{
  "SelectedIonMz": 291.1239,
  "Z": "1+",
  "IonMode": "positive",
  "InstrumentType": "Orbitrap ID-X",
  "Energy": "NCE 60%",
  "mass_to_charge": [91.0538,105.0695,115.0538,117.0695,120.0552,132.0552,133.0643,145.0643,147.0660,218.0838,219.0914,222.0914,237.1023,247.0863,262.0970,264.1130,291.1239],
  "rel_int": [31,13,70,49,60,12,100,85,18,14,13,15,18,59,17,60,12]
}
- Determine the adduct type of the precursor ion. [M+H-H2O]+
- Formulas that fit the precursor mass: C17H16N4O2 (-0.4 ppm), C10H21F4N2O2P (-1.6 ppm), C9H20N6O4S (+1.7 ppm), C12H16F4N4O (+3.8 ppm); 20 CHNOPSFCl formulas within 5 ppm
- Neutral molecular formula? C17H16N4O2
- Determine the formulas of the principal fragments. 264.1130 C16H14N3O+, 145.0643 C10H9O+, 133.0643 C9H9O+, 117.0695 C9H9+, 115.0538 C9H7+
- Ring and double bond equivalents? 12
- Structure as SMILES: OC(CNc1ncnc2ncccc12)c1ccc2c(c1)CCO2
